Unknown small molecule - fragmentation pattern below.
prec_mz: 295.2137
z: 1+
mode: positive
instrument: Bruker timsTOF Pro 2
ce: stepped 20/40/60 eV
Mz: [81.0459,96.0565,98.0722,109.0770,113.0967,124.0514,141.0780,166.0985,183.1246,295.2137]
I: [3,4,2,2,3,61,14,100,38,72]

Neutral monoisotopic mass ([M+H]+): 295.2137 - 1.0073 = 294.2064 Da
Note: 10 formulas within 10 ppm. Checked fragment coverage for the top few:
C12H27FN4O3 -1.0 ppm, 99%
C13H31N2O3P -2.7 ppm, 100%
C15H26N4O2 +2.9 ppm, 100%
Fragment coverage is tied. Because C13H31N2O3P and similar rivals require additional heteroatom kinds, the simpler C15H26N4O2 is chosen (+2.9 ppm; RDBE 5).
Interpretation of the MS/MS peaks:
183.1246 C8H15N4O+, loss of C7H12O
166.0985 C8H12N3O+, loss of C7H15NO
141.0780 C5H9N4O+, loss of C10H18O
124.0514 C5H6N3O+, loss of C10H21NO
96.0565 C4H6N3+, loss of C11H21NO2
Fragmentation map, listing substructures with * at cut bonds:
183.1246 *NC(=O)Nc1cn(C)nc1C(C)C
166.0985 *C(=O)Nc1cn(C)nc1C(C)C
141.0780 *NC(=O)Nc1cn(C)nc1*
124.0514 *C(=O)Nc1cn(C)nc1*
Identified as 1-(4-ethyloxan-4-yl)-3-[1-methyl-3-(propan-2-yl)-1H-pyrazol-4-yl]urea (C15H26N4O2); SMILES: CCC1(NC(=O)Nc2cn(C)nc2C(C)C)CCOCC1
